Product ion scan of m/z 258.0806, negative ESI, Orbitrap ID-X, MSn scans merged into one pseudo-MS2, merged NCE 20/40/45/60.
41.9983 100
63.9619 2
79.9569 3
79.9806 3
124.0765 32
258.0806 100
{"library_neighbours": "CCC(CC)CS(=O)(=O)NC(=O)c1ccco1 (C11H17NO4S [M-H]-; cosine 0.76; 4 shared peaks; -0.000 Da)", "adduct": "[M-H]-", "neutral_mass": "259.0878", "formula": "C11H17NO4S", "precursor_ion": "C11H16NO4S-", "fragments": "124.0765 C7H10NO-; 41.9983 CNO-", "diagnostic_ions": "41.9983 = cyanate", "smiles": "O=C(NS(=O)(=O)C1CCOC1)C1CC1C1CC1"}
